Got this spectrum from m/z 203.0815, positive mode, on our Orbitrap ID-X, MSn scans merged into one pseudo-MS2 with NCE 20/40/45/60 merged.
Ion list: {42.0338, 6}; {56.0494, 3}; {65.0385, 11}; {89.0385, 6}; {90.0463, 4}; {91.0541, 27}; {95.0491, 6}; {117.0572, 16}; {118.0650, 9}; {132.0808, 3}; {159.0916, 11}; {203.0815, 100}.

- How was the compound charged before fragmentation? [M+H]+
- So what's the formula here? C11H10N2O2
- SMILES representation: c1cc(C(=O)O)ccc1-n1ccc(C)n1
